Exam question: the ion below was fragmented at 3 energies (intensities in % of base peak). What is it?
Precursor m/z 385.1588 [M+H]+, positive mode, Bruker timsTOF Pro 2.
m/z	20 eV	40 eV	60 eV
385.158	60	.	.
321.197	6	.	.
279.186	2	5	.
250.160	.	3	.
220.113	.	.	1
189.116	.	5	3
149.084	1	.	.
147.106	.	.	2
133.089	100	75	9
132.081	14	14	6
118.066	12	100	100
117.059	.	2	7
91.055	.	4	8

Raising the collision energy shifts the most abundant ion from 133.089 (C9H11N+) to 118.066 (C8H8N+).
Q: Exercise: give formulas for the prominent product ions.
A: 133.089 C9H11N+; 132.081 C9H10N+; 118.066 C8H8N+
Q: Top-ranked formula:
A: C21H24N2O3S
Q: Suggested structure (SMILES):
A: c12ccccc1N(S(=O)(=O)c1ccc3c(c1)CCN(C(C)=O)CC3)C(C)C2
Q: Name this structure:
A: 1-{7-[(2-methyl-2,3-dihydro-1H-indol-1-yl)sulfonyl]-2,3,4,5-tetrahydro-1H-3-benzazepin-3-yl}ethan-1-one
